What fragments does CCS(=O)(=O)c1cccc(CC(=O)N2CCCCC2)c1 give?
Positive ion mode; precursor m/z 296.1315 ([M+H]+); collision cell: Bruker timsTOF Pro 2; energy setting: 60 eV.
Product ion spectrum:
84.0810,566
86.0967,480
89.0389,465
90.0464,758
91.0543,999
107.0497,207
109.0106,194
112.0762,250
139.0222,128
155.0169,336
183.0481,241
203.1308,337
Ion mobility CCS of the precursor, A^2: 173.6
